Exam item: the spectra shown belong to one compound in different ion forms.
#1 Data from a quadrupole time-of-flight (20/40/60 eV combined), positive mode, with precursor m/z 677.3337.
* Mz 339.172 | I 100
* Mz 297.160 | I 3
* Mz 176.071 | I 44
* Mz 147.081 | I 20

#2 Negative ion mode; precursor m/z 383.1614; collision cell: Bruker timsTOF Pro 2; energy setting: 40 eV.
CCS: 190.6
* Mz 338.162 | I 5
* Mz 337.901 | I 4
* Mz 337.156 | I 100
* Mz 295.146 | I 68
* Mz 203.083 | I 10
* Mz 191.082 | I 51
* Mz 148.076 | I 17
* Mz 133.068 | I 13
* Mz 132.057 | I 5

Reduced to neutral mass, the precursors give 338.1632 from 677.3337 as [2M+H]+; 338.1632 from 383.1614 as [M+HCOO]-.
formula: C20H22N2O3
fragments: from the [2M+H]+ precursor, 339.172 C20H23N2O3+, 176.071 C10H10NO2+, 147.081 C10H11O+
smiles: CC(=O)NCc1cccc(C(=O)NCCc2ccc3c(c2)CCO3)c1
name: N-[2-(2,3-dihydro-1-benzofuran-5-yl)ethyl]-3-(acetamidomethyl)benzamide
